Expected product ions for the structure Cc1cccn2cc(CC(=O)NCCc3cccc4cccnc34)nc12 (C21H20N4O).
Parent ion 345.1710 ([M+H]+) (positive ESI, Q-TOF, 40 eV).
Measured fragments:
strong (>30%): 145.0764 [C9H9N2+] 156.0813 [C11H10N+] 173.0713 [C10H9N2O+]
weak (<5%): 119.0603 [C7H7N2+]
